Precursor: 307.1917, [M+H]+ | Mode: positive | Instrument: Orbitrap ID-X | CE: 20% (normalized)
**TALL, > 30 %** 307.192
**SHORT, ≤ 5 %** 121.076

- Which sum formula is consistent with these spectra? C19H22N4
- What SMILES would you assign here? c1ccc(N2CC3CN(c4cc(C5CC5)ncn4)CC3C2)cc1
